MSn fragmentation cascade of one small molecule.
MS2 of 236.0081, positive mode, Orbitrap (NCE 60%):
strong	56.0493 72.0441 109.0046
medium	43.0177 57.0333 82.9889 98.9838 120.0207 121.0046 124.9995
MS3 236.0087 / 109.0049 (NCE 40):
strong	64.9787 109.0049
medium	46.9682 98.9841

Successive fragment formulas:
C3H12NO7P2+, minus CH6NO4P gives C2H6O3P+
{"adduct": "[M+H]+", "formula": "C3H11NO7P2", "name": "Pamidronic acid", "smiles": "NCCC(O)(P(=O)(O)O)P(=O)(O)O"}
